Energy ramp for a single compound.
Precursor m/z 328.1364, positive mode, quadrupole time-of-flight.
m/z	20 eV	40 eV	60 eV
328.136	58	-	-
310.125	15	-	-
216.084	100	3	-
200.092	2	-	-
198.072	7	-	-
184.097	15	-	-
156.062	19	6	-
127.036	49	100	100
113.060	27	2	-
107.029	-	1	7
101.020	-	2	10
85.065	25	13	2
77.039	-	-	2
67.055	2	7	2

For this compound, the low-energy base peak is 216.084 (C10H12F2NO2+) and the high-energy base peak is 127.036 (C7H5F2+).
Q: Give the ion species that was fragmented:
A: [M+H]+
Q: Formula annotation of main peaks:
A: 310.125 C16H18F2NO3+, 216.084 C10H12F2NO2+, 156.062 C8H8F2N+, 127.036 C7H5F2+, 113.060 C6H9O2+, 85.065 C5H9O+
Q: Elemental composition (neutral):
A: C16H19F2NO4
Q: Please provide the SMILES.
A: c1cc(F)c(F)cc1CN(CCC(=O)O)C(=O)C1CCCOC1
